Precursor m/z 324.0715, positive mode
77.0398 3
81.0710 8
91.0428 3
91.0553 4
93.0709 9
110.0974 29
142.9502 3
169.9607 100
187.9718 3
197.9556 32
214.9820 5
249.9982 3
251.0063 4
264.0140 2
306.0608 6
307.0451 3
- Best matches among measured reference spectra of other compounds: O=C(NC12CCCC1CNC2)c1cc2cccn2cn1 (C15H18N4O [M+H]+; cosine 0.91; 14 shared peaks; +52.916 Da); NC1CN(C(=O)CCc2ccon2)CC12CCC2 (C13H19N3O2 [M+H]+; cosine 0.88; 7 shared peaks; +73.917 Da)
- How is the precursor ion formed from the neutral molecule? [M+H]+
- neutral_monoisotopic_mass: 323.0633
- Predicted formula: C14H18BrN3O
- Which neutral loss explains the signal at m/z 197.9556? C7H14N2
- Ring/double-bond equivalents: 7
- Which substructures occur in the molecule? amide, primary amine, pyridine, pyrrolidine, aryl bromide
- Structure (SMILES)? Cc1ccc(Br)c(C(=O)N2CC3CCCC3(N)C2)n1
- Instrument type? Bruker timsTOF Pro 2
- CE: 40 eV
- Collision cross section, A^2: 163.4
